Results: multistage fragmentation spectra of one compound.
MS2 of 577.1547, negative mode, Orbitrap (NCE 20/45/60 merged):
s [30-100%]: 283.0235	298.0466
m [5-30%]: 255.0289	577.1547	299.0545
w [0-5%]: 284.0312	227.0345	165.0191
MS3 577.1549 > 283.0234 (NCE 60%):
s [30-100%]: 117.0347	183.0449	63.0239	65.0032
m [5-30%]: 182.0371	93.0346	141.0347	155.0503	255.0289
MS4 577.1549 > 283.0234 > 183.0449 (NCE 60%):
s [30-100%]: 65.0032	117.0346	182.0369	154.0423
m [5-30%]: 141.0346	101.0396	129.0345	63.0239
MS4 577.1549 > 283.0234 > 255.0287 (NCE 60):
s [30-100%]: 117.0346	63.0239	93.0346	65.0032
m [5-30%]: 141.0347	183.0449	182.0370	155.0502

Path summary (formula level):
C27H29O14- -(C12H22O8)-> C15H7O6- -(CO)-> C14H7O5-
Selected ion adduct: [M-H]-
Identify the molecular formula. C27H30O14
Class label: Flavonoid glycosides
Output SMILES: Oc1cc(OC)cc2oc(-c3ccc(O)cc3)c(OC3OC(CO)C(O)C3OC3OC(C)C(O)C(O)C3O)c(=O)c12
